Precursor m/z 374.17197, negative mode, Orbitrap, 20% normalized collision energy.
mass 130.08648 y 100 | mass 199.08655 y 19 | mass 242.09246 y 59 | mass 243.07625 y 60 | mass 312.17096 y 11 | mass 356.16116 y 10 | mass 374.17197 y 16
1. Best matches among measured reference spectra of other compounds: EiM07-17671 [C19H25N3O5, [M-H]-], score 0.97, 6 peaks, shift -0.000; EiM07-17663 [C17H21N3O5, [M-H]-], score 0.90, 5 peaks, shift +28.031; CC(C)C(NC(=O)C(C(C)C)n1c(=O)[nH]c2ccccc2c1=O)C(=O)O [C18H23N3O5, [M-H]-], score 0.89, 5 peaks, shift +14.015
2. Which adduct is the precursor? [M-H]-
3. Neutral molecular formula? C19H25N3O5
4. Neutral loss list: H2O (water) to 356.16116
5. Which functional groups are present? carboxylic acid, amide, benzene ring, pyrimidine
6. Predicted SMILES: CC(C)CC(NC(=O)C(C(C)C)n1c(=O)[nH]c2ccccc2c1=O)C(=O)O
7. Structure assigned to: EiM07-17670
